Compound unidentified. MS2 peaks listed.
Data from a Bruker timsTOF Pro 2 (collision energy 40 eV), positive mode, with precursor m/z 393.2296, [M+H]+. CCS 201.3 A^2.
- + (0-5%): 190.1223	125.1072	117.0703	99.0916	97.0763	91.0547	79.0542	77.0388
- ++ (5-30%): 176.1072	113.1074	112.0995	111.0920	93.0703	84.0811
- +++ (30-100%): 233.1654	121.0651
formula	C23H28N4O2
smiles	Cc1ccc(-c2noc(C(C)N3CCN(Cc4ccc(CO)cc4)CC3)n2)cc1
